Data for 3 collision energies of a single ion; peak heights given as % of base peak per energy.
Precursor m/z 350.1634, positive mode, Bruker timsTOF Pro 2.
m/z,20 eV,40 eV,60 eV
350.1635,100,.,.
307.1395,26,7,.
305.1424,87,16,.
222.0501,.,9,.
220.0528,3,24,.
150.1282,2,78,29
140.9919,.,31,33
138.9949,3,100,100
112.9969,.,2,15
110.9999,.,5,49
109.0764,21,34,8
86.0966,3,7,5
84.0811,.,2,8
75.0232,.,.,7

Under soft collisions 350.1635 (C18H25ClN3O2+) leads; under hard collisions 138.9949 (C7H4ClO+) leads.
adduct: [M+H]+
fragments: 305.1424 C17H22ClN2O+; 220.0528 C12H11ClNO+; 150.1282 C10H16N+; 138.9949 C7H4ClO+; 110.9999 C6H4Cl+; 109.0764 C6H9N2+
formula: C18H24ClN3O2
name: 1'-(2-chlorobenzoyl)-[1,4'-bipiperidine]-4'-carboxamide
smiles: NC(=O)C1(N2CCCCC2)CCN(C(=O)c2ccccc2Cl)CC1
